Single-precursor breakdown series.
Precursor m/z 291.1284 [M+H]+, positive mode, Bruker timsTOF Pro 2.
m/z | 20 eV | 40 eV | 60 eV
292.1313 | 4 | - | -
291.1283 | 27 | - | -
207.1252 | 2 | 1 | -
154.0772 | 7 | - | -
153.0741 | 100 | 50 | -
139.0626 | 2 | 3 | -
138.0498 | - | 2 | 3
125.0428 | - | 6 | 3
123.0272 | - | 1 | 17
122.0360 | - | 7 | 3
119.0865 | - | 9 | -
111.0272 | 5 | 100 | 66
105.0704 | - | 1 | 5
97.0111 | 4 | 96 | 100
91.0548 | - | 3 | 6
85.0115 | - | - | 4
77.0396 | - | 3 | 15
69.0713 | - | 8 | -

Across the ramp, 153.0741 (C9H13S+) is the base peak at the low end and 97.0111 (C5H5S+) at the high end.
{"fragments": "153.0741 C9H13S+; 97.0111 C5H5S+", "formula": "C14H18N4OS", "smiles": "CC(C)(C)C(NC(=O)c1cncnc1N)c1cccs1"}
